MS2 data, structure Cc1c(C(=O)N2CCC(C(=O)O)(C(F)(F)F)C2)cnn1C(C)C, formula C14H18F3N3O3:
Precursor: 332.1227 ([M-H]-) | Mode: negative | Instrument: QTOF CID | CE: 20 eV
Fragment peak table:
mz,intensity
148.088,5
166.099,7
176.083,51
185.059,24
186.066,12
202.135,2
219.093,2
228.114,100
248.120,33
268.126,99
288.132,41
CCS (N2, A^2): 174.8
